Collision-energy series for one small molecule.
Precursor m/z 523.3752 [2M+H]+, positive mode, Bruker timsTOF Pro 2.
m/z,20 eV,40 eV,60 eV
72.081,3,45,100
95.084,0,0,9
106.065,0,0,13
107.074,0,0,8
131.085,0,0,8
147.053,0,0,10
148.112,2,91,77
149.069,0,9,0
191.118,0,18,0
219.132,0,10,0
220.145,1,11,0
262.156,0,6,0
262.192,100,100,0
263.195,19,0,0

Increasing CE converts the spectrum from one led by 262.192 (C15H24N3O+) to one led by 72.081 (C4H10N+).
fragments	262.192 C15H24N3O+, 220.145 C12H18N3O+, 191.118 C11H15N2O+, 148.112 C10H14N+, 106.065 C7H8N+, 72.081 C4H10N+
formula	C15H23N3O
smiles	CC(C)Nc1cccc(CNC(=O)N(C)C2CC2)c1
name	3-cyclopropyl-3-methyl-1-({3-[(propan-2-yl)amino]phenyl}methyl)urea
